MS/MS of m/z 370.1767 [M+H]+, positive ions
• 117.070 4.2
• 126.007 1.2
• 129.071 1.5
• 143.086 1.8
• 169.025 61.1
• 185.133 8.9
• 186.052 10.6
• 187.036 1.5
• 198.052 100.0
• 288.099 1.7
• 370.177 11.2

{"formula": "C20H23N3O4", "smiles": "COc1c(C(=O)N2CC3(CCCCC3)C2c2ccccc2)[nH]c(=O)[nH]c1=O", "instrument": "Bruker timsTOF Pro 2", "collision_energy": "20 eV", "ccs": "190.6"}
